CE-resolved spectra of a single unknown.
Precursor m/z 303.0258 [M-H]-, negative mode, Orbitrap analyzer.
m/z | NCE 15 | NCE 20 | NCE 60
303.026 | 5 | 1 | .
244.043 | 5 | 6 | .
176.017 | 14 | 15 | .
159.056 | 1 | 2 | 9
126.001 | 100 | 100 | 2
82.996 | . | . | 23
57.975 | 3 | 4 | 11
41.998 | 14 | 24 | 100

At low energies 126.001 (C5H4NOS-) dominates the spectrum; 41.998 (CNO-) does so at high energies.
Proposed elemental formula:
C14H12N2O2S2
What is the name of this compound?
N-[(3-acetylphenyl)carbamothioyl]thiophene-2-carboxamide
Molecular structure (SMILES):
CC(=O)c1cccc(NC(=S)NC(=O)c2cccs2)c1
